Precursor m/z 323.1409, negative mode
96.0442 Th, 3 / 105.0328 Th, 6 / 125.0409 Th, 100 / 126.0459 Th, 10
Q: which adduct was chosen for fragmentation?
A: [M-H]-
Q: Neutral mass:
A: 324.1485
Q: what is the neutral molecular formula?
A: C16H21FN2O4
Q: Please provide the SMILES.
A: Cc1ccc(F)c(OCC(=O)N2CCCC(O)(CC(N)=O)C2)c1
Q: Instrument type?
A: Bruker timsTOF Pro 2
Q: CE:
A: 60 eV
Q: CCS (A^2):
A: 182.9
